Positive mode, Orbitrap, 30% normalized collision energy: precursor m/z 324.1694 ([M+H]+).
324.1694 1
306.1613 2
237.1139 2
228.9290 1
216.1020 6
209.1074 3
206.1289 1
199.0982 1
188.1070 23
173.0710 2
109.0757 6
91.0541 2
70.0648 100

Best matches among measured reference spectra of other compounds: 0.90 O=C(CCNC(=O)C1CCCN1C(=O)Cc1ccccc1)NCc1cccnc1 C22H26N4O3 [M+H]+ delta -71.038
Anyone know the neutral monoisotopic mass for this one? 323.1634
MolecularFormula: C19H21N3O2
Annotated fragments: 216.1020 C13H14NO2+; 188.1070 C12H14NO+; 109.0757 C6H9N2+; 70.0648 C4H8N+
Which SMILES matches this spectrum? Cc1cccc(NC(=O)C2CCCN2C(=O)Cc2ccccc2)n1
